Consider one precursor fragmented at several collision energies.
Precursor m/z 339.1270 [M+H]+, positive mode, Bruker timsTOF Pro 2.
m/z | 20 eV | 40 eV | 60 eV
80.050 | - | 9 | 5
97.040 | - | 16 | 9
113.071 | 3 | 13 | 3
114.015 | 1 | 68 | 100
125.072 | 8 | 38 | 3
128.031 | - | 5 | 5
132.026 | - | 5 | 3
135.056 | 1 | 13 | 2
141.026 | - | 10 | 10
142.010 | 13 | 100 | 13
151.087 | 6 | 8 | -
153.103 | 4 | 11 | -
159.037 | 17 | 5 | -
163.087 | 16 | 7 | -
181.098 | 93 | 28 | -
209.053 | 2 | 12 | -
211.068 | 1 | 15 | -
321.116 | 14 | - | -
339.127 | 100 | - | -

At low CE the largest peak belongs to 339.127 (C15H17F2N4O3+); by high CE, 114.015 (C5H2F2N+) is largest.
What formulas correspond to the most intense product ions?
321.116 C15H15F2N4O2+, 211.068 C10H9F2N2O+, 209.053 C10H7F2N2O+, 159.037 C6H5F2N2O+, 142.010 C6H2F2NO+, 114.015 C5H2F2N+, 113.071 C5H9N2O+
Identify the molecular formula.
C15H16F2N4O3
Can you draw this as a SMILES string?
CCn1cc(OC2COCC2NC(=O)c2ncc(F)cc2F)cn1
Which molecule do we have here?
N-[(3S,4S)-4-[(1-ethyl-1H-pyrazol-4-yl)oxy]oxolan-3-yl]-3,5-difluoropyridine-2-carboxamide
